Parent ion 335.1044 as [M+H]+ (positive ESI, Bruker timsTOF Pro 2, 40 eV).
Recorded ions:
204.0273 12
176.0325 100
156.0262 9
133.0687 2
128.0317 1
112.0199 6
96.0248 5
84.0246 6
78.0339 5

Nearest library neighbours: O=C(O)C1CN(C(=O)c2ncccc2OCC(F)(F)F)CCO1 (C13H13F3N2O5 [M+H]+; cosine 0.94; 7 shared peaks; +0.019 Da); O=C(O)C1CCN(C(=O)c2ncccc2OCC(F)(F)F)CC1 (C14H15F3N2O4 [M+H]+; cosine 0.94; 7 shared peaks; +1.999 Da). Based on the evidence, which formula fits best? C14H17F3N2O2S. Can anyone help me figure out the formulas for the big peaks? 176.0325 C7H5F3NO+, 78.0339 C5H4N+. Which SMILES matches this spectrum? CSCC1CCN(C(=O)c2ncccc2OCC(F)(F)F)C1.
